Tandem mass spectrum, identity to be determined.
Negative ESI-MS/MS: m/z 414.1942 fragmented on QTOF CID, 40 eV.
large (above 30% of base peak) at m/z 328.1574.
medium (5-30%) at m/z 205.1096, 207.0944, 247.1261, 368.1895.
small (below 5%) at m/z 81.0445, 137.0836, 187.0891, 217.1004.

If [M+HCOO]- is correct, the neutral compound is 414.1942 - 44.9982 = 369.1960 Da.
42 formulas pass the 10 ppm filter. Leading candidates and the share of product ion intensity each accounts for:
C20H24FN5O -1.3 ppm, 100%
C23H23N5 +1.8 ppm, 100%
C22H28ClN3 -3.2 ppm, 100%
Equal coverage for C20H24FN5O and C23H23N5 in the MS/MS; the formula we report is C20H24FN5O (-1.3 ppm, RDBE 11).
Candidate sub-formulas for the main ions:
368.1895 C20H23FN5O-, loss of formic acid from the adduct (CH2O2)
328.1574 C17H19FN5O-, loss of C4H6O2
207.0944 C11H12FN2O-, loss of C10H13N3O2
205.1096 C10H13N4O-, loss of C11H12FNO2
137.0836 C6H9N4-, loss of C15H16FNO3
Explained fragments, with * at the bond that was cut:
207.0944 *NC(=O)C1CCN(c2ccccc2F)C1
205.1096 *C(=O)NCc1nnc(C2CC2)n1C1CC1
Formula C20H24FN5O - structure O=C(NCc1nnc(C2CC2)n1C1CC1)C1CCN(c2ccccc2F)C1.
